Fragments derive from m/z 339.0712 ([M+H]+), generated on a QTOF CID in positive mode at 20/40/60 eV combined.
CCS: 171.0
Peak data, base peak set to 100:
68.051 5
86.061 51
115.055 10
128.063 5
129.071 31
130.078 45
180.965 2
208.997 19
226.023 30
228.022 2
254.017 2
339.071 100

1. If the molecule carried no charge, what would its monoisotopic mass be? 338.0630
2. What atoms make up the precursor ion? C15H20BrN2O2+
3. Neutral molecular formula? C15H19BrN2O2
4. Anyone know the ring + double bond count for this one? 7
5. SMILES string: O=C(NCC1(c2ccccc2Br)CC1)C1CC(O)CN1
6. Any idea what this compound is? (2R,4S)-N-{[1-(2-bromophenyl)cyclopropyl]methyl}-4-hydroxypyrrolidine-2-carboxamide
